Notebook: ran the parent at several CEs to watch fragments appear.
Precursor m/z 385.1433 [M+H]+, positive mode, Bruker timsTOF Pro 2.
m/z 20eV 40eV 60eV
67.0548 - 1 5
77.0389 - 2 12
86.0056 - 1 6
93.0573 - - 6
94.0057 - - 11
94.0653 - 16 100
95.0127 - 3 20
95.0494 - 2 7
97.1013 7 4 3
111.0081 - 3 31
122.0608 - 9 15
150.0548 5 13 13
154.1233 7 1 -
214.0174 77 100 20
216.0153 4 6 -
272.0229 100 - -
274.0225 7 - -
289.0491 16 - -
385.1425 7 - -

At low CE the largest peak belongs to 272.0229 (C10H10NO6S+); by high CE, 94.0653 (C6H8N+) is largest.
formula	C17H24N2O6S
smiles	O=C(COC(=O)c1ccc(S(=O)(=O)NC2CC2)o1)NC1CCCCCC1
